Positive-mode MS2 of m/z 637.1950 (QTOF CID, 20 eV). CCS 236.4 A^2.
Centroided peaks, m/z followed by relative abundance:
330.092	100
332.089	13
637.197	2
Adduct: [2M+Na]+
Formula: C11H21N3O3S2
